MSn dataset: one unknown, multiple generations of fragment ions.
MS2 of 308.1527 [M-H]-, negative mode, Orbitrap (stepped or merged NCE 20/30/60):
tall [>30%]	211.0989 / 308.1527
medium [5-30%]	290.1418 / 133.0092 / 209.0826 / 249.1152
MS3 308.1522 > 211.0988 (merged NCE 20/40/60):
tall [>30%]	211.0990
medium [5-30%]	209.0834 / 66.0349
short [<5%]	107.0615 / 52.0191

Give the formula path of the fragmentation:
C17H18N5O- -(C5H7NO)-> C12H11N4-
formula: C17H19N5O
smiles: CC1=NOC(CNc2nc(-c3cccnc3)nc3c2CCC3)C1
